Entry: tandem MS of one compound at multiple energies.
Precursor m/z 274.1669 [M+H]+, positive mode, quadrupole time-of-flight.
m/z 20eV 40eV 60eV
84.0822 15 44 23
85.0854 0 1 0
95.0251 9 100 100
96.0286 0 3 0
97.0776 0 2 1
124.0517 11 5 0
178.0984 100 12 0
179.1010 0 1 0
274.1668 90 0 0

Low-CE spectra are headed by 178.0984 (C9H12N3O+); high-CE spectra are headed by 95.0251 (C4H3N2O+).
- Formula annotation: C14H19N5O
- Proposed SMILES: Cc1cc(C)n(C2CCCN(C(=O)c3cc[nH]n3)C2)n1
- Chemical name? 3-(3,5-dimethyl-1H-pyrazol-1-yl)-1-(1H-pyrazole-3-carbonyl)piperidine
